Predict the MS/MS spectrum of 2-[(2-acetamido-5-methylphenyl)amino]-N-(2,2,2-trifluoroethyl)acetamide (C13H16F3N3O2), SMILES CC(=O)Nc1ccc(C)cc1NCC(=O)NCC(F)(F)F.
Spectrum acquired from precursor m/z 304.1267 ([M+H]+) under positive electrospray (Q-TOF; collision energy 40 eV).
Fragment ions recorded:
135.092 999
108.081 420 C7H10N+
159.092 286 C10H11N2+
122.084 285 C7H10N2+
286.116 238 C13H15F3N3O+
160.100 101 C10H12N2+
147.092 91 C9H11N2+
145.077 58 C9H9N2+
CCS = 167.3
